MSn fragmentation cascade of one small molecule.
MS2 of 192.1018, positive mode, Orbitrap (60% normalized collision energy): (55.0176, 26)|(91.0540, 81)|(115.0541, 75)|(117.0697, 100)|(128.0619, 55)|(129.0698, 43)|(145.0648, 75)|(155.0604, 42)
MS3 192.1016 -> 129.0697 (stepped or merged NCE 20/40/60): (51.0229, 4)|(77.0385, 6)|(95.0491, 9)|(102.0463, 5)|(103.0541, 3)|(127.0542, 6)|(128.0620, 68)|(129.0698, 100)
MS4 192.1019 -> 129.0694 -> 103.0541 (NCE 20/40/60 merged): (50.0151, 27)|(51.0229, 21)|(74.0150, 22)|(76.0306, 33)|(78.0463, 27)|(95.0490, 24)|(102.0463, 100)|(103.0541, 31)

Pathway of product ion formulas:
C11H14NO2+ -(CH5NO2)-> C10H9+ -(C2H2)-> C8H7+
Which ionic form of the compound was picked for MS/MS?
[M+H]+
Write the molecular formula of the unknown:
C11H13NO2
What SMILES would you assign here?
O=C(O)C1CNCC1c1ccccc1
